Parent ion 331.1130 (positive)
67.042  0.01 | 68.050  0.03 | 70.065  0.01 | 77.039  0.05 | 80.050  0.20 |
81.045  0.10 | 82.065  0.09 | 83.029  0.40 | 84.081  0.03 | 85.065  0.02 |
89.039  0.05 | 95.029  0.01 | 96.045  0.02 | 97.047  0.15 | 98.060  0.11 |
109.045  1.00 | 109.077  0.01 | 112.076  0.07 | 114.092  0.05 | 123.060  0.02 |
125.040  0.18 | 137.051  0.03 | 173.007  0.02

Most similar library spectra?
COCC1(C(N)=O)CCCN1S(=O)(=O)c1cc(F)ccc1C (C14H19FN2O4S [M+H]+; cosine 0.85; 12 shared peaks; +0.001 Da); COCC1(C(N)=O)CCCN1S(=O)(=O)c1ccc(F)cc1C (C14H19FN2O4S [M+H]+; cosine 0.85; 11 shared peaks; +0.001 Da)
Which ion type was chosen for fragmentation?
[M+H]+
Molecule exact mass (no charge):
330.1050
Possible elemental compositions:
C14H17ClF2N4O (-0.5 ppm), C14H19FN2O4S (+2.3 ppm), C9H22N4O5S2 (+7.8 ppm); 74 CHNOPSFCl formulas within 10 ppm
What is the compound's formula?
C14H19FN2O4S
Identify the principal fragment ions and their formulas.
114.092 C6H12NO+; 112.076 C6H10NO+; 109.045 C7H6F+; 98.060 C5H8NO+; 82.065 C5H8N+; 81.045 C4H5N2+; 80.050 C5H6N+; 77.039 C6H5+
Do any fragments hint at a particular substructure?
109.045 = fluorobenzyl; 77.039 = phenyl
Structural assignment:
O(C)CC1(C(N)=O)CCCN1S(=O)(=O)c1ccc(C)cc1F
Instrument:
Bruker timsTOF Pro 2
Collision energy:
60 eV
CCS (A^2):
166.6
